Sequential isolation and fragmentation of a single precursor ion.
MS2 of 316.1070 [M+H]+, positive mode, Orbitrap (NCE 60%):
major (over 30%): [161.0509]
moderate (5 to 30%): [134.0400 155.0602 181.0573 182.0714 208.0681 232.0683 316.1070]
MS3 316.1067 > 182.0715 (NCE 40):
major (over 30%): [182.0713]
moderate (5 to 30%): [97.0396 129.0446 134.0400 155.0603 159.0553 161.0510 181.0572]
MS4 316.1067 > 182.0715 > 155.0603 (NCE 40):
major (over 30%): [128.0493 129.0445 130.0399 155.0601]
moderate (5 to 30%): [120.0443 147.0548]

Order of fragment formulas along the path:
C14H14F4N3O+ -(C3H6F4O)-> C11H8N3+ -(CHN)-> C10H7N2+
- Formula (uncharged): C14H13F4N3O
- SMILES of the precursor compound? C1COC(C(F)F)CN1c1nc(C(F)F)nc2ccccc12
